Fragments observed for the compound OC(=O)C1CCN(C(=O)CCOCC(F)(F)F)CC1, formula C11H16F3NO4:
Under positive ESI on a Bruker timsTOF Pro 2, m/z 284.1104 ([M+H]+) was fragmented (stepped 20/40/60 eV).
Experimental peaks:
peak_mz	height %	assignment
67.054	6	C5H7+
82.065	5	C5H8N+
83.010	7	C2H2F3+
84.081	27	C5H10N+
110.060	7	C6H8NO+
112.076	40	C6H10NO+
113.022	21	C3H4F3O+
128.071	7	C6H10NO2+
130.087	55	C6H12NO2+
155.032	5	C5H6F3O2+
156.066	5	C7H10NO3+
184.097	22	C9H14NO3+
238.106	9	C10H15F3NO2+
284.111	100	C11H17F3NO4+
